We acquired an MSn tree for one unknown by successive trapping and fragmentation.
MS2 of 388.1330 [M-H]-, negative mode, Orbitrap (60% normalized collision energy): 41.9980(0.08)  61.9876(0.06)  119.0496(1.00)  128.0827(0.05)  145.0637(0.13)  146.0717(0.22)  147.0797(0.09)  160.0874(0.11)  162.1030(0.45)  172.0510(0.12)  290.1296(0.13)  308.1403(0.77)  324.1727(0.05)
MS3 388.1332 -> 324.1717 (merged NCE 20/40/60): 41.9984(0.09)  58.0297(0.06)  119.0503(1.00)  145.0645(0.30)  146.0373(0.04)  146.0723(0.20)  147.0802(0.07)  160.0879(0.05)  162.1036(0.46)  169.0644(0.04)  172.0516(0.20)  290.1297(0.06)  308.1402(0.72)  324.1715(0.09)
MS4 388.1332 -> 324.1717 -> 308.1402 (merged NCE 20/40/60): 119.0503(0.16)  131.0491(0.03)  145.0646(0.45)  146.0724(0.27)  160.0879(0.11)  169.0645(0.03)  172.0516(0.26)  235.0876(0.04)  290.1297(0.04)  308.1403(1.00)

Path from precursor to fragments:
C19H22N3O4S- -(O2S)-> C19H22N3O2- -(CH4)-> C18H18N3O2-
Q: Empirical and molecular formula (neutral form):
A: C19H23N3O4S
Q: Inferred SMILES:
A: COc1ccc(CCC(=O)Nc2cc3c(cc2C)N(C)S(=O)(=O)N3C)cc1
